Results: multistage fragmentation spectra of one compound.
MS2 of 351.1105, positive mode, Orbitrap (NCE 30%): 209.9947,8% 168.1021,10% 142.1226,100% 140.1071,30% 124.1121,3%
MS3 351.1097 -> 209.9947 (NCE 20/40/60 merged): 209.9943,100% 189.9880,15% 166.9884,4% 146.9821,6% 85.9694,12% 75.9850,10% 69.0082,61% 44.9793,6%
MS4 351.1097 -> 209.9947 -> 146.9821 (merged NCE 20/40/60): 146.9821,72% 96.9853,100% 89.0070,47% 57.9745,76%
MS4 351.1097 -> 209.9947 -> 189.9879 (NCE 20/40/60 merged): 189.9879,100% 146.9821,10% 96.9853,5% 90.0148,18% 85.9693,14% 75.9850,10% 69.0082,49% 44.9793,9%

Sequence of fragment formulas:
C13H18F3N4O2S+ -(C8H15NO)-> C5H3F3N3OS+ -(CH2FNO)-> C4HF2N2S+
C13H18F3N4O2S+ -(C8H15NO)-> C5H3F3N3OS+ -(FH)-> C5H2F2N3OS+
- Ion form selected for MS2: [M+H]+
- Give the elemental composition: C13H17F3N4O2S
- In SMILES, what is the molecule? O=C(Nc1nnc(CC(F)(F)F)s1)N1CCCC1C1CCCO1
